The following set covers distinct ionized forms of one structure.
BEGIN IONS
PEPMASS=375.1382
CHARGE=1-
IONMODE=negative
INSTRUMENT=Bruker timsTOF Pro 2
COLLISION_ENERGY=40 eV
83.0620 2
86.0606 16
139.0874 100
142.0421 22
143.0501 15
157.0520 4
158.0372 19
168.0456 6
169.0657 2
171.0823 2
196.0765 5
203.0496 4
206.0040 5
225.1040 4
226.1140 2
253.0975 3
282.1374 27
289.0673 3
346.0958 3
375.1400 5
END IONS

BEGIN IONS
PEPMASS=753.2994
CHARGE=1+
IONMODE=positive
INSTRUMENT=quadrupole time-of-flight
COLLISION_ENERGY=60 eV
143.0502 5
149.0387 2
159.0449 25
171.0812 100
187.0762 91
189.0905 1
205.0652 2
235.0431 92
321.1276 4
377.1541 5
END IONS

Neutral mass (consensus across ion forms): 376.1455 from 375.1382 as [M-H]-, 376.1461 from 753.2994 as [2M+H]+
{"formula": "C19H24N2O4S", "fragments": "from the [M-H]- precursor, 206.0040 C10H6O3S-; 203.0496 C7H11N2O3S-; 143.0501 C10H7O-; 139.0874 C7H11N2O-; 86.0606 C4H8NO-", "smiles": "CCOc1ccc(S(=O)(=O)NC2CCN(C(=O)CC)C2)c2ccccc12", "name": "4-ethoxy-N-(1-propanoylpyrrolidin-3-yl)naphthalene-1-sulfonamide"}
